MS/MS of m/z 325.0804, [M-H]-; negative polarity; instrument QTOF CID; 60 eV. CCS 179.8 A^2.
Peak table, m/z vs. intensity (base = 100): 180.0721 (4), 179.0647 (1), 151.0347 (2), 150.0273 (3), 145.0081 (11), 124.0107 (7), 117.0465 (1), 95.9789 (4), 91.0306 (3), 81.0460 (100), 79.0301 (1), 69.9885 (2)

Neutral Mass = 326.0871
Fragments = 180.0721 C9H12N2S-, 145.0081 C4H5N2O2S-, 124.0107 C5H4N2S-, 95.9789 C3N2S-, 81.0460 C4H5N2-
Formula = C13H18N4O2S2
Rdbe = 7
Groups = aniline nitrogen, sulfonamide, pyrazole, thiazole
Smiles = CCC1CCc2nc(NS(=O)(=O)c3cnn(C)c3)sc2C1
Name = N-(6-ethyl-4,5,6,7-tetrahydro-1,3-benzothiazol-2-yl)-1-methyl-1H-pyrazole-4-sulfonamide
